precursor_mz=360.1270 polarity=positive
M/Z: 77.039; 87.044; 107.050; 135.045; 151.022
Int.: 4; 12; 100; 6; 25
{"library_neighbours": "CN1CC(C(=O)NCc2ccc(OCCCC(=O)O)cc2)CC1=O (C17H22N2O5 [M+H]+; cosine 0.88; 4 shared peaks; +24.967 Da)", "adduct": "[M+H]+", "neutral_mass": "359.1191", "formula": "C19H21NO4S", "precursor_ion": "C19H22NO4S+", "fragments": "151.022 C8H7OS+, 135.045 C8H7O2+, 107.050 C7H7O+, 87.044 C4H7O2+, 77.039 C6H5+", "diagnostic_ions": "107.050 = hydroxybenzyl; 77.039 = phenyl", "smiles": "C1CCc2cc(C(=O)NCc3ccc(OCCCC(=O)O)cc3)sc21", "instrument": "Bruker timsTOF Pro 2", "collision_energy": "40 eV", "ccs": "187.8"}
